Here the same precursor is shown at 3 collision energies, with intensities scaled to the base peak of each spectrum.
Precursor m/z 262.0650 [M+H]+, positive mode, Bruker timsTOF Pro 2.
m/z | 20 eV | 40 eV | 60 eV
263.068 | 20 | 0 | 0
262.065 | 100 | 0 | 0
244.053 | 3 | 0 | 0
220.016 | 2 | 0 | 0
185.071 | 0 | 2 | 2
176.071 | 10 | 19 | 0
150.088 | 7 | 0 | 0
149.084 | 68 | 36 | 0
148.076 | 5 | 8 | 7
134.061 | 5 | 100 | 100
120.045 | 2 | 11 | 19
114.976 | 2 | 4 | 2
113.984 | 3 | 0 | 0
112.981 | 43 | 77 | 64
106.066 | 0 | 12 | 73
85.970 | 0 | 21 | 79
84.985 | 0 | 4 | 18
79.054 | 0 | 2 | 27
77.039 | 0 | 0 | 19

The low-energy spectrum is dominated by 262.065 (C12H12N3O2S+), the high-energy spectrum by 134.061 (C8H8NO+).
FRAGMENTS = 176.071 C10H10NO2+; 149.084 C9H11NO+; 134.061 C8H8NO+; 120.045 C7H6NO+; 112.981 C3HN2OS+; 106.066 C7H8N+; 84.985 C2HN2S+; 79.054 C6H7+
FORMULA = C12H11N3O2S
SMILES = CC1COc2ccccc2N1C(=O)c1cnsn1
